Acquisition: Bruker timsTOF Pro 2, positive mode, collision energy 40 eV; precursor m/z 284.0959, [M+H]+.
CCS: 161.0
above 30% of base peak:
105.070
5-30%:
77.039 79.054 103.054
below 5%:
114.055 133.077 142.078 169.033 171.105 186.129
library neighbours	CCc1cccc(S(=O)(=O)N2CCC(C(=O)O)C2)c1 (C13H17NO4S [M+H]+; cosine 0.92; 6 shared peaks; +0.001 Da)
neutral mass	283.0878
candidate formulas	C13H17NO4S (+2.8 ppm), C15H19Cl2N (-2.9 ppm), C11H19F2NOS2 (+3.6 ppm), C9H17NO9 (-6.0 ppm); 26 CHNOPSFCl formulas within 10 ppm
formula	C13H17NO4S
precursor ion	C13H18NO4S+
fragments	105.070 C8H9+; 103.054 C8H7+; 77.039 C6H5+
diagnostic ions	77.039 = phenyl
smiles	Cc1ccc(S(=O)(=O)N2CCC(C(=O)O)C2)cc1C
